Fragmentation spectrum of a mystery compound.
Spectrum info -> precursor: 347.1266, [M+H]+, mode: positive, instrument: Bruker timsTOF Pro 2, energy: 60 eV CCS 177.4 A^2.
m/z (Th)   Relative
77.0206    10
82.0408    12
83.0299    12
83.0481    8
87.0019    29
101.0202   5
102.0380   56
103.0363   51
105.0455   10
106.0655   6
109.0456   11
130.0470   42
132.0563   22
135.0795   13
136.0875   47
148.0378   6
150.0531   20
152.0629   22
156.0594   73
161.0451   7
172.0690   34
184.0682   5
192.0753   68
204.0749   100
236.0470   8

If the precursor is [M+H]+, then M = 347.1266 - 1.0073 = 346.1193 Da.
At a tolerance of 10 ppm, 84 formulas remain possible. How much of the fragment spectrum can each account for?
C10H18F4N6OS -1.6 ppm, 91%
C13H17F3N6S +1.7 ppm, 100%
C15H23FN2O2S2 +2.4 ppm, 91%
The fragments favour C13H17F3N6S (+1.7 ppm; RDBE 7).
Reading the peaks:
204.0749 C8H9F3N3+, loss of C5H9N3S
192.0753 C7H9F3N3+, loss of C6H9N3S
172.0690 C7H8F2N3+, loss of C6H10FN3S
156.0594 C6H10N3S+, loss of C7H8F3N3
136.0875 C7H10N3+, loss of C6H8F3N3S
103.0363 C5H5F2+, loss of C8H13FN6S
87.0019 C2H3N2S+, loss of C11H15F3N4
Which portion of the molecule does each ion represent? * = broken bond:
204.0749 *Cc1nnc2n1CCC(C(F)(F)F)C2
192.0753 *c1nnc2n1CCC(C(F)(F)F)C2
156.0594 *CNc1nc(C(C)C)ns1
136.0875 *Cc1nnc2n1CCC(*)C2
Best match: CC(C)c1nsc(NCc2nnc3n2CCC(C(F)(F)F)C3)n1 [C13H17F3N6S]
